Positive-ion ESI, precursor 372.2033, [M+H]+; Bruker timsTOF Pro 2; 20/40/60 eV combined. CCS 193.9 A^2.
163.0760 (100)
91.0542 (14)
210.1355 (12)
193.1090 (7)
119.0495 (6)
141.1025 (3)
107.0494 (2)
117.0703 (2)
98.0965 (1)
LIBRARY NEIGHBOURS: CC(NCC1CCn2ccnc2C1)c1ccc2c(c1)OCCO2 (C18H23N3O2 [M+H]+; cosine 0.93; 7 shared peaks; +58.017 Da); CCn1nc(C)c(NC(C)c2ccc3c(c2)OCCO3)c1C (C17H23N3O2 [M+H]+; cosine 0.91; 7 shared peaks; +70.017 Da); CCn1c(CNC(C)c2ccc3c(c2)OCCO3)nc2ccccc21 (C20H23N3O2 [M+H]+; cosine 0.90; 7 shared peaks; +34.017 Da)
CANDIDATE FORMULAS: C10H27FN9O3P (+0.5 ppm), C19H25N5O3 (+0.8 ppm), C16H26FN5O4 (-2.3 ppm), C16H32ClF2N3S (-3.6 ppm), C11H26FN7O6 (+8.5 ppm); 49 CHNOPSFCl formulas within 10 ppm
FORMULA: C19H25N5O3
DIAGNOSTIC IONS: 91.0542 = benzyl/tropylium
NAME: N-[1-(2,3-dihydro-1,4-benzodioxin-6-yl)ethyl]-3-[(1H-1,2,3-triazol-1-yl)methyl]piperidine-1-carboxamide
SMILES: CC(NC(=O)N1CCCC(Cn2ccnn2)C1)c1ccc2c(c1)OCCO2
